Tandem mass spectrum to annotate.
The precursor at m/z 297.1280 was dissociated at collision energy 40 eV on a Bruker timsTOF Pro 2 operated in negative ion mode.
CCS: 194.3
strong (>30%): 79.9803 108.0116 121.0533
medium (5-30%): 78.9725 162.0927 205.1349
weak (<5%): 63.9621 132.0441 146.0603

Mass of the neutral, [M-H]- basis: 297.1280 + 1.0073 = 298.1353 Da
Exam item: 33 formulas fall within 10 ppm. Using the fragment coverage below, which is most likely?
C14H22N2O3S +0.5 ppm, 100%
C9H23ClN6OS +3.4 ppm, 91%
C8H23N6O2PS +4.0 ppm, 95%
Consensus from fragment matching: C14H22N2O3S (+0.5 ppm error, RDBE 5).
So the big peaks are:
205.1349 C12H17N2O-, loss of C2H4O2S
162.0927 C10H12NO-, loss of C4H9NO2S
146.0603 C9H8NO-, loss of C5H13NO2S
121.0533 C7H7NO-, loss of C7H14NO2S
108.0116 C2H6NO2S-, loss of C12H15NO
79.9803 H2NO2S-, loss of C14H19NO
78.9725 HNO2S-, loss of C14H20NO
63.9621 O2S-, loss of C14H21N2O
Substructure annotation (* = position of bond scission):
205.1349 *NCCN1CC(C)Oc2ccc(C)cc21
162.0927 *N1CC(C)Oc2ccc(C)cc21
108.0116 *NS(=O)(=O)CC
79.9803 *NS(*)(=O)=O
With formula C14H22N2O3S, the structure that explains the spectrum is CCS(=O)(=O)NCCN1CC(C)Oc2ccc(C)cc21.
